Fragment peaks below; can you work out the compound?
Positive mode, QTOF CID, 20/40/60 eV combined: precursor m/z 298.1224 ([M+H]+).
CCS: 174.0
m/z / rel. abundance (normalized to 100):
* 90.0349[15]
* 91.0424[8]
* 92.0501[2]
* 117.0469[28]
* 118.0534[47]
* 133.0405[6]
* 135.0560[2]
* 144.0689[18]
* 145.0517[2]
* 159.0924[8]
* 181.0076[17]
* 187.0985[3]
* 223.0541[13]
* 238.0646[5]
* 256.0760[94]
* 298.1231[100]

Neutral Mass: 297.1147
Precursor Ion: C13H20N3O3S+
Fragments: 256.0760 C10H14N3O3S+, 238.0646 C10H12N3O2S+, 223.0541 C10H11N2O2S+, 181.0076 C7H5N2O2S+, 159.0924 C10H11N2+, 144.0689 C9H8N2+, 118.0534 C7H6N2+
Neutral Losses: C3H6 (propene) to 256.0760
Formula: C13H19N3O3S
Rdbe: 6
Groups: alcohol; sulfonamide; benzene ring; pyrazole
Smiles: CC(O)CNS(=O)(=O)c1ccc2c(cnn2C(C)C)c1
